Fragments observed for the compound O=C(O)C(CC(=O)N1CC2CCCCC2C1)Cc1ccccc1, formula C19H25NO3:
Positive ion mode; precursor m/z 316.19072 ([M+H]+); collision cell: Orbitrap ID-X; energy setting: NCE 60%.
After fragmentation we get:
```
[67.05389, 82%] = C5H7+
[81.06950, 14%] = C6H9+
[91.05389, 26%] = C7H7+
[95.08519, 18%] = C7H11+
[109.10086, 59%] = C8H13+
[117.06957, 100%] = C9H9+
[126.12739, 52%] = C8H16N+
[145.06451, 90%] = C10H9O+
```
